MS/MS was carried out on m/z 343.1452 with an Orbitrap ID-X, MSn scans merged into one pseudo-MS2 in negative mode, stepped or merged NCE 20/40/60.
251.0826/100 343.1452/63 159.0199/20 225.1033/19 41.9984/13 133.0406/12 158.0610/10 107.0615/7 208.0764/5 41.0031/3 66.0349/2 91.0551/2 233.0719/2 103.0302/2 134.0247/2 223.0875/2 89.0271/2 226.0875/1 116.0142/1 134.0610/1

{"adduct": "[M-H]-", "candidate_formulas": "C22H20N2O2 (0.0 ppm), C14H21F5N2O2 (+0.5 ppm), C17H23F3N2S (-2.7 ppm), C16H26Cl2N4 (-2.8 ppm), C10H23F2N6O3P (-3.6 ppm); 30 CHNOPSFCl formulas within 5 ppm", "formula": "C22H20N2O2", "fragments": "251.0826 C15H11N2O2-; 225.1033 C14H13N2O-; 208.0764 C14H10NO-; 159.0199 C8H3N2O2-; 133.0406 C7H5N2O-; 107.0615 C6H7N2-; 41.9984 CNO-", "rdbe": "14", "smiles": "Cc1ccc(C(=O)Nc2cccc(NC(=O)c3ccc(C)cc3)c2)cc1"}
